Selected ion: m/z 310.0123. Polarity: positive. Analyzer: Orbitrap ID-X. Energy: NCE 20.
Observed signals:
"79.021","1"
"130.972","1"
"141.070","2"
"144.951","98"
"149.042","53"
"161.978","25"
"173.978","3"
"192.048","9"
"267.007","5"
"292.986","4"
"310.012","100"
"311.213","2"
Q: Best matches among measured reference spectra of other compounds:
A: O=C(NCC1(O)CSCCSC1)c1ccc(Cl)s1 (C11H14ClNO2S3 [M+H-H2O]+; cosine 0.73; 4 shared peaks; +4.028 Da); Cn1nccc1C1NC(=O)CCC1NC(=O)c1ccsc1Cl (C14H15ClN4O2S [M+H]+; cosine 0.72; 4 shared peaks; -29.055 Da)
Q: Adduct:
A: [M+H-H2O]+
Q: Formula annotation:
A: C14H14ClNO2S2
Q: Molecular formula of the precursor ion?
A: C14H13ClNOS2+
Q: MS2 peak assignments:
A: 292.986 C14H10ClOS2+; 192.048 C10H10NOS+; 161.978 C5H5ClNOS+; 149.042 C9H9S+; 144.951 C5H2ClOS+
Q: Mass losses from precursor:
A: H3N (ammonia) to 292.986
Q: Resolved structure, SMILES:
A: C1CCC(O)(CNC(=O)c2ccc(Cl)s2)c2ccsc21
